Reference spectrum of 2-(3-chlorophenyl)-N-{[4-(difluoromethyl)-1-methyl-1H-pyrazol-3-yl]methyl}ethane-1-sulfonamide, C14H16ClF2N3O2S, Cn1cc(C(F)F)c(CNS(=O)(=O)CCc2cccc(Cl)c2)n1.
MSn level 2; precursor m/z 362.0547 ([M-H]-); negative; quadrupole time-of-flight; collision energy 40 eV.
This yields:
64.970|212
91.030|1000
100.982|84
106.041|82
111.036|744
118.040|146
138.052|137
206.020|439
224.022|86
224.027|215
224.032|523
CCS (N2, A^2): 185.0
